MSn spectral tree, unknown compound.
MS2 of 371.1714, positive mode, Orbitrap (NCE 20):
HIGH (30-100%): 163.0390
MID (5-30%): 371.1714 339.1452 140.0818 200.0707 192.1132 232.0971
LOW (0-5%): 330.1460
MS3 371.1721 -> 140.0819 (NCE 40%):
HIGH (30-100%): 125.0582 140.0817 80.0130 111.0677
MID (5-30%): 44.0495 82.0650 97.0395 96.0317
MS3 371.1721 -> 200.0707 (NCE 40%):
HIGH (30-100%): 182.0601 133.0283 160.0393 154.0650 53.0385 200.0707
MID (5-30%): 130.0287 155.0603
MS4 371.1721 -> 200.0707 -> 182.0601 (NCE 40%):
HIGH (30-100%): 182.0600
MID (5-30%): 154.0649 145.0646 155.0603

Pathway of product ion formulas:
C19H23N4O4+ -(C13H13NO3)-> C6H10N3O+
C19H23N4O4+ -(C7H13N3O2)-> C12H10NO2+ -(H2O)-> C12H8NO+
Question: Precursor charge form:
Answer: [M+H]+
Question: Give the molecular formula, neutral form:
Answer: C19H22N4O4
Question: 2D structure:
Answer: COC(=O)c1ccccc1C(=O)N1CCC(Oc2ccc(N(C)C)nn2)C1
Question: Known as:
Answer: methyl 2-(3-{[6-(dimethylamino)pyridazin-3-yl]oxy}pyrrolidine-1-carbonyl)benzoate
